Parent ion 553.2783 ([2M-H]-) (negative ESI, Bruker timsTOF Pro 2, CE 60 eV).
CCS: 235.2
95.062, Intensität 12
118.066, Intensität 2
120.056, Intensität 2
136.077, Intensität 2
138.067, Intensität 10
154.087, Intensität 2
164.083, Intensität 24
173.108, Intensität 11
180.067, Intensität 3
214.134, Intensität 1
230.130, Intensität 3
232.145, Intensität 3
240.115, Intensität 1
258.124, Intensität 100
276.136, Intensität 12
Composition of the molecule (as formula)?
C14H19N3O3
Elucidated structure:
c1(C(=O)NC2CC3CC(C(=O)O)CC32)[nH]nc(C)c1C
